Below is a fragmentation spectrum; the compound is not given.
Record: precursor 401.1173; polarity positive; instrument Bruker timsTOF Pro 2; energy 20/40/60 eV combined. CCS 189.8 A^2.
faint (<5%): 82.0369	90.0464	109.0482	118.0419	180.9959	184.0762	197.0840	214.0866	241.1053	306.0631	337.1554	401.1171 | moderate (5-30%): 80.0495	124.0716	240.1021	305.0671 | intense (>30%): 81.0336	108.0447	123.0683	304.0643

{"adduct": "[M+H]+", "formula": "C20H20N2O5S", "smiles": "O=C(NCc1ccco1)c1ccc(C)c(S(=O)(=O)Nc2ccccc2OC)c1"}
